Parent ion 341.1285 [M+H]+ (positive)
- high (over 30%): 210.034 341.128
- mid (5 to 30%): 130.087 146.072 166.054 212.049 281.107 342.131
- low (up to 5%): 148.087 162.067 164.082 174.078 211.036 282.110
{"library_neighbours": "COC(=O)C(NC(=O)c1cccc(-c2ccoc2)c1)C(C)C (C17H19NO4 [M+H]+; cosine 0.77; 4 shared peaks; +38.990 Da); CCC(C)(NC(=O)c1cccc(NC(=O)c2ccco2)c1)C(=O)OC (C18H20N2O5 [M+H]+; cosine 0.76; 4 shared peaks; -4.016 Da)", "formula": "C14H20N4O4S", "precursor_ion": "C14H21N4O4S+", "fragments": "281.107 C12H17N4O2S+; 210.034 C8H8N3O2S+; 130.087 C6H12NO2+", "name": "methyl 2-{N-propyl-1,3-dimethyl-1H-pyrazolo[3,4-b]pyridine-5-sulfonamido}acetate", "smiles": "N(CCC)(CC(=O)OC)S(=O)(=O)c1cnc2c(c1)c(C)nn2C", "instrument": "Bruker timsTOF Pro 2", "collision_energy": "20 eV", "ccs": "177.6"}
